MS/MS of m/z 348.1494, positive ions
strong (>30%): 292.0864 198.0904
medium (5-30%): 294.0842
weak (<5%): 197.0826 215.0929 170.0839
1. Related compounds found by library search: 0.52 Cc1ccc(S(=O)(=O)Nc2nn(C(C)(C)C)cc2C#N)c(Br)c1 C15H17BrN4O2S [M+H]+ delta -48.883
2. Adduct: [M+H]+
3. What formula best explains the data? C16H21N5O2S
4. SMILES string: CNS(=O)(=O)c1ccc2c(c1)nc(-c1cnn(C(C)(C)C)c1)n2C
5. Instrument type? Bruker timsTOF Pro 2
6. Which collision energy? 40 eV
7. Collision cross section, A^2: 190.9
